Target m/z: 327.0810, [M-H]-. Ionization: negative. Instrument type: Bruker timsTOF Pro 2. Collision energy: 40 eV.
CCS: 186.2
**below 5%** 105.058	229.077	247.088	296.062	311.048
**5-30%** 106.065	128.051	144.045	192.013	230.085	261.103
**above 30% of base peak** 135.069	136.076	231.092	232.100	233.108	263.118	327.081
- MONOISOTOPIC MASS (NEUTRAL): 328.0882
- Precursor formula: C17H15N2O3S-
- Product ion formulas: 136.076 C8H10NO-, 135.069 C8H9NO-, 128.051 C9H6N-
- Fragment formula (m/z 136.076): C8H10NO-
- For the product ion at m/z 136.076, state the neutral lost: C9H5NO2S
- MolecularFormula: C17H16N2O3S
- Compute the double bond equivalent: 11
- Structural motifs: methoxy, aniline nitrogen, sulfonamide, benzene ring, pyridine
- What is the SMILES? COCc1cccc(NS(=O)(=O)c2ccc3ncccc3c2)c1
